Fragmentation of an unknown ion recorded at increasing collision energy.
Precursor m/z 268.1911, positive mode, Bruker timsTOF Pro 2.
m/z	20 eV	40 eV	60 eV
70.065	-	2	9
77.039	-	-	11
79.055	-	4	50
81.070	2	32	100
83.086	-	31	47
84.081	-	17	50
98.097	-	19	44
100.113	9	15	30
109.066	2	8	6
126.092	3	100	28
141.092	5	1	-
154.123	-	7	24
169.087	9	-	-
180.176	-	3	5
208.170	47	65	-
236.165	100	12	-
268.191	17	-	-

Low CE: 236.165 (C14H22NO2+) most intense. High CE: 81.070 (C6H9+) most intense.
- Ionization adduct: [M+H]+
- Note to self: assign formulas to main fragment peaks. 236.165 C14H22NO2+; 208.170 C13H22NO+; 154.123 C9H16NO+; 126.092 C7H12NO+; 100.113 C6H14N+; 98.097 C6H12N+; 84.081 C5H10N+; 83.086 C6H11+
- Formula: C15H25NO3
- What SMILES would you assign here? COC(=O)C1CCCC(C(=O)N2CCCC(C)C2)C1
